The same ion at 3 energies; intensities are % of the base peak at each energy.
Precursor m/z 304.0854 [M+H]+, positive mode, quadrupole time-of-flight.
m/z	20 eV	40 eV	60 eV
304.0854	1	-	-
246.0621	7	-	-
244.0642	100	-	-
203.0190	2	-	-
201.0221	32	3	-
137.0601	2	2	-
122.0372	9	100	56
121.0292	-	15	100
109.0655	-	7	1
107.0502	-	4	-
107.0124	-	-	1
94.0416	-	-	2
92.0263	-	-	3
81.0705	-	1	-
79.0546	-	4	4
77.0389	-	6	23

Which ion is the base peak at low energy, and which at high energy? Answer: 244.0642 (C10H14NO4S+) and 121.0292 (C7H5O2+), respectively.
Q: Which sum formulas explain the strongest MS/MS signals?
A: 244.0642 C10H14NO4S+; 201.0221 C8H9O4S+; 122.0372 C7H6O2+; 121.0292 C7H5O2+; 77.0389 C6H5+
Q: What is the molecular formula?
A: C12H17NO6S
Q: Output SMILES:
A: c1ccc(OC)c(OC)c1S(=O)(=O)N(C)CCC(=O)O
